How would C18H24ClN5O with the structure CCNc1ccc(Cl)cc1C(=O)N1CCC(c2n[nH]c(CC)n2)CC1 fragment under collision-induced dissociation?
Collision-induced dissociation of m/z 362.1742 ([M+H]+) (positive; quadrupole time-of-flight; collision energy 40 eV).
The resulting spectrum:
mz,intensity
140.0265,43
147.0682,21
164.0263,999
179.1296,38
181.1451,216
182.0371,255
CCS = 182.9
